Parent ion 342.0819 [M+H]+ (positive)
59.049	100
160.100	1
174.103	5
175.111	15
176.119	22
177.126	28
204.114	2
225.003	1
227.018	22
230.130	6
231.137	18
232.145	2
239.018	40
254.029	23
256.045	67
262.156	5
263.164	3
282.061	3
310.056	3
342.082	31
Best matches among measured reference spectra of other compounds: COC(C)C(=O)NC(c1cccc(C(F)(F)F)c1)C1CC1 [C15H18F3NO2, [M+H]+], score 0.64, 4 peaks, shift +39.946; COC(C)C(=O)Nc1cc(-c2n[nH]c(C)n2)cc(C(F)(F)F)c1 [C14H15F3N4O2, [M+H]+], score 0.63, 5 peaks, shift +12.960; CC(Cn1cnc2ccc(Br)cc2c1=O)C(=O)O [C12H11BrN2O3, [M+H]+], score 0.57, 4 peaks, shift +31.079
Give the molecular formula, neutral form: C14H20BrN3O2
What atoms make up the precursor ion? C14H21BrN3O2+
Degrees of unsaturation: 6
Putative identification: 1-[5-bromo-8-(dimethylamino)-1,2,3,4-tetrahydro-2,7-naphthyridin-2-yl]-2-methoxypropan-1-one
Structure, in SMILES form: COC(C)C(=O)N1CCc2c(Br)cnc(N(C)C)c2C1
Instrument: Orbitrap ID-X
Collision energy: NCE 30%
